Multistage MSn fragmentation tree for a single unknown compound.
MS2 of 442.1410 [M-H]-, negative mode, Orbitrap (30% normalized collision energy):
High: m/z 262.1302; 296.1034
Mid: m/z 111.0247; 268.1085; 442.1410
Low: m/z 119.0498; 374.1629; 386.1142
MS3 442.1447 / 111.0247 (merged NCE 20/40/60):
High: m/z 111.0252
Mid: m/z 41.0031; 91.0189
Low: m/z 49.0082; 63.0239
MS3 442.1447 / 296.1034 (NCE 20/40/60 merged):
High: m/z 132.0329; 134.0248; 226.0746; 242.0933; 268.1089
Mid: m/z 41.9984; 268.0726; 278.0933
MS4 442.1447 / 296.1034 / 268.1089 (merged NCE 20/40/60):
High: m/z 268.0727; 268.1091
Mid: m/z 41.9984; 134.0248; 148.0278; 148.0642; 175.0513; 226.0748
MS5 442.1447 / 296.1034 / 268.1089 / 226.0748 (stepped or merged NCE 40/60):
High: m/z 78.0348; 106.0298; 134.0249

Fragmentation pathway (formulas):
C25H20N3O5-, minus C16H17N3O5 gives C9H3-
C25H20N3O5-, minus C9H6O2 gives C16H14N3O3-, minus CO gives C15H14N3O2-, minus C2H4N gives C13H10N2O2-
Formula: C25H21N3O5
Smiles: CC1Oc2ccc(NC(=O)c3cccc(NC(=O)C4Cc5ccccc5O4)c3)cc2NC1=O
